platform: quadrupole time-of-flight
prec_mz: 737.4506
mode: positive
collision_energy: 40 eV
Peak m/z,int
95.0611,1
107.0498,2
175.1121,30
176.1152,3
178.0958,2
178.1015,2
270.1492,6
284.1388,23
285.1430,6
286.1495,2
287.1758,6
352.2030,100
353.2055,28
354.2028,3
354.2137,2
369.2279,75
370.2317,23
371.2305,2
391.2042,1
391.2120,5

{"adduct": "[2M+H]+", "formula": "C21H28N4O2", "precursor_ion": "C42H57N8O4+", "smiles": "Cn1cc(C2NC(=O)CCC2NCc2cccc(OC3CCCC3)c2)cn1"}
